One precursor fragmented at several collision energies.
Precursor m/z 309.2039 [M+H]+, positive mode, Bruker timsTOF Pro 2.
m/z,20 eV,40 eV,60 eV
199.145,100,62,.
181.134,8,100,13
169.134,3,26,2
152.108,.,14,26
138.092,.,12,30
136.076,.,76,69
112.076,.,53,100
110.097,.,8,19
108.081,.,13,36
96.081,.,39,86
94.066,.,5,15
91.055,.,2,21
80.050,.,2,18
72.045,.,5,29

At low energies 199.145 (C10H19N2O2+) dominates the spectrum; 112.076 (C6H10NO+) does so at high energies.
Note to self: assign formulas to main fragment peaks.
199.145 C10H19N2O2+; 181.134 C10H17N2O+; 169.134 C9H17N2O+; 152.108 C9H14NO+; 138.092 C8H12NO+; 136.076 C8H10NO+; 112.076 C6H10NO+; 110.097 C7H12N+
Q: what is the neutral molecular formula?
C14H24N6O2
Tentative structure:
CN(C)C(=O)CC1(O)CCCN(Cc2nnnn2C2CC2)C1
